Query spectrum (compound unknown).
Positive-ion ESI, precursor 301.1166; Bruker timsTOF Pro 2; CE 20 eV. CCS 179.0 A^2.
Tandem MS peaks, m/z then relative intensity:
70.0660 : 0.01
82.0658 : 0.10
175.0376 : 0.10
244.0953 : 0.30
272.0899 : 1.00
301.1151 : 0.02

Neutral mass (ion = [M+H]+): 301.1166 - 1.0073 = 300.1093 Da.
The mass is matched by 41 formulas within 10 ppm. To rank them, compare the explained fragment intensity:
C7H15F3N8S +0.3 ppm, 100%
C9H13FN8O3 -0.5 ppm, 100%
C14H15F3N2O2 +2.5 ppm, 100%
C12H12N8O2 +3.3 ppm, 100%
C16H16N2O4 -5.6 ppm, 100%
Coverage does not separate C14H15F3N2O2 from C12H12N8O2; the formula is C14H15F3N2O2 (+2.5 ppm, RDBE 7).
MS2 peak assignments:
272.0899 C13H13F3NO2+, loss of CH3N
244.0953 C12H13F3NO+, loss of C2H3NO
175.0376 C8H6F3O+, loss of C6H10N2O
82.0658 C5H8N+, loss of C9H8F3NO2
Explained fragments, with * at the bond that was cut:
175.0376 *COc1cccc(C(F)(F)F)c1
82.0658 *C1C2CNCC12
This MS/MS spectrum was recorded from O=C(COc1cccc(C(F)(F)F)c1)NC1C2CNCC21, which has the formula C14H15F3N2O2.
